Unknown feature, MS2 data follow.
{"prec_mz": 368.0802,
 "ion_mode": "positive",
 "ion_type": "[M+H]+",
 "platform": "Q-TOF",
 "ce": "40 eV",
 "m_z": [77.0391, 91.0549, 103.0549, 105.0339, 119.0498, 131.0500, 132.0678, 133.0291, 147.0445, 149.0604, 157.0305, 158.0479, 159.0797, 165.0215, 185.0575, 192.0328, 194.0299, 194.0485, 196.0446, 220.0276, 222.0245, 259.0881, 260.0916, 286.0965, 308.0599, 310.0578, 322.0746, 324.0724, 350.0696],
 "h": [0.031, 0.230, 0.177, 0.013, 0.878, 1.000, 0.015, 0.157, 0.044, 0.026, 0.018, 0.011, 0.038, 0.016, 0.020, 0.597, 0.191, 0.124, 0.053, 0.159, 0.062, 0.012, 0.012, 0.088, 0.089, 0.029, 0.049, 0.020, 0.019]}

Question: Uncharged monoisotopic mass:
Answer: 367.0724
Question: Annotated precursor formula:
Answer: C19H15ClN3O3+
Question: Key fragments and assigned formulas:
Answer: 220.0276 C10H7ClN3O+; 194.0485 C9H9ClN3+; 192.0328 C9H7ClN3+; 133.0291 C8H5O2+; 131.0500 C9H7O+; 119.0498 C8H7O+; 103.0549 C8H7+; 91.0549 C7H7+
Question: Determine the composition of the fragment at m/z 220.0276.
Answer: C10H7ClN3O+
Question: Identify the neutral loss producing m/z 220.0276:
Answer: C9H8O2
Question: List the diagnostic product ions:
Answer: 91.0549 = benzyl/tropylium
Question: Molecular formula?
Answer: C19H14ClN3O3
Question: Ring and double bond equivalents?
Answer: 14
Question: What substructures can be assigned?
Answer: lactone, amide, benzene ring, pyrazole, aryl chloride
Question: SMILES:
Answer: O=C1OC(C(=O)Nc2ccc(Cl)cc2-n2cccn2)Cc2ccccc21
Question: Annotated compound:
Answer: N-[4-chloro-2-(1H-pyrazol-1-yl)phenyl]-1-oxo-3,4-dihydro-1H-2-benzopyran-3-carboxamide
